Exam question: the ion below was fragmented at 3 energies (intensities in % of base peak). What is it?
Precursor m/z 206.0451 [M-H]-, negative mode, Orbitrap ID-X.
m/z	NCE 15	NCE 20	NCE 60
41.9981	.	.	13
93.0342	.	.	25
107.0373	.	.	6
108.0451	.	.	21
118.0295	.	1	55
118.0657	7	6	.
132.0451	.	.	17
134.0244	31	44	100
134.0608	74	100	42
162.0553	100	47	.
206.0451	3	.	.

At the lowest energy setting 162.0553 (C9H8NO2-) is the base peak; at the highest, 134.0244 (C7H4NO2-) is.
Which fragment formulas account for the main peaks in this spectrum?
162.0553 C9H8NO2-; 134.0608 C8H8NO-; 134.0244 C7H4NO2-; 132.0451 C8H6NO-; 118.0295 C7H4NO-; 108.0451 C6H6NO-; 41.9981 CNO-
From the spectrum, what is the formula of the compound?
C10H9NO4
Which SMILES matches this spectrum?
CC(C(=O)O)n1c(=O)oc2ccccc21
